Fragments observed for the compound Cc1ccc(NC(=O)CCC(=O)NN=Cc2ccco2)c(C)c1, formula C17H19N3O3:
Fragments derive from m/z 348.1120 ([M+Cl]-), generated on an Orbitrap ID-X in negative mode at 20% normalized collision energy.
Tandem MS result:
large [30-100%]: [109.0400, 202.0861]
medium [5-30%]: [191.0451, 312.1341]
